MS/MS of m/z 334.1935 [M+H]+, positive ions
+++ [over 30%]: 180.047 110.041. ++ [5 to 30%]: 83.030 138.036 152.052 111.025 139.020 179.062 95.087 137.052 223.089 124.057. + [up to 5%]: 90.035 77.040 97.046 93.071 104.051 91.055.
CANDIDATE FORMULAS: C18H24FN3O2 (+2.9 ppm), C18H27N3OS (-3.8 ppm), C11H21F2N9O (+7.5 ppm); 27 CHNOPSFCl formulas within 10 ppm
FORMULA: C18H24FN3O2
FRAGMENTS: 180.047 C9H7FNO2+, 138.036 C7H5FNO+, 110.041 C6H5FN+
SMILES: CC(=O)Nc1ccc(F)c(C(=O)N2CCNC3(CCCCC3)C2)c1
INSTRUMENT: Bruker timsTOF Pro 2
COLLISION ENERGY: 60 eV
CCS: 180.1
